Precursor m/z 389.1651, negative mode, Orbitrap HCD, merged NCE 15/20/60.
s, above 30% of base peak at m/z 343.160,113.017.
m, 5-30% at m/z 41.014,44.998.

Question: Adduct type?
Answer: [M+HCOO]-
Question: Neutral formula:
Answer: C18H24N4OS
Question: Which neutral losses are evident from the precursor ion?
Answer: CH2O2 (formic acid from the adduct) to 343.160
Question: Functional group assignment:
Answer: tertiary amine, urea, benzene ring, piperidine, thiazole
Question: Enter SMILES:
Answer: Cc1cnc(NC(=O)NC2CCN(CCc3ccccc3)CC2)s1
